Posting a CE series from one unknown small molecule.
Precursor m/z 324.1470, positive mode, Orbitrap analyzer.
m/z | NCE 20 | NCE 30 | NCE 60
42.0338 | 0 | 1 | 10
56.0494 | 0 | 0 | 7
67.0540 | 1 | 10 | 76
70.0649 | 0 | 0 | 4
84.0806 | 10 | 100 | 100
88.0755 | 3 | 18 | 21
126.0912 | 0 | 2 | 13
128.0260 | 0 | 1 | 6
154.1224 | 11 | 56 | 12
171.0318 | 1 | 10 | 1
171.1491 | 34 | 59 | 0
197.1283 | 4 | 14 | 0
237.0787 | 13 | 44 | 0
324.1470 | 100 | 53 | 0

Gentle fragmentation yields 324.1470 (C16H23ClN3O2+) as the main ion, while stronger fragmentation makes 84.0806 (C5H10N+) the main ion.
adduct	[M+H]+
fragments	237.0787 C12H14ClN2O+, 197.1283 C10H17N2O2+, 171.1491 C9H19N2O+, 171.0318 C7H8ClN2O+, 154.1224 C9H16NO+, 126.0912 C7H12NO+, 88.0755 C4H10NO+, 84.0806 C5H10N+
formula	C16H22ClN3O2
smiles	O=C(NCC1(N2CCOCC2)CCC1)Nc1ccccc1Cl
